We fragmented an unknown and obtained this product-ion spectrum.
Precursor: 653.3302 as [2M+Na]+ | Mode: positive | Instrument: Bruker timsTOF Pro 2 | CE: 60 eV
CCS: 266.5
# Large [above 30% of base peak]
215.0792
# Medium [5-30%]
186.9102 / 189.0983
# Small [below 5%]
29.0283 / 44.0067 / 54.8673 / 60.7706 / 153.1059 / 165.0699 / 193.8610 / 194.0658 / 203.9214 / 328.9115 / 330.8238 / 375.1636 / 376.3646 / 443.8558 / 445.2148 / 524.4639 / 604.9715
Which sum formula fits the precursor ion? C32H42N10NaO4+
Major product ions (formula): 215.0792 C10H12N2NaO2+
Top-ranked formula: C16H21N5O2
Substructures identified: amide, imidazole
Annotated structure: CCn1ccnc1C1OCCC1C(=O)Nc1cc(C)c(C)nn1
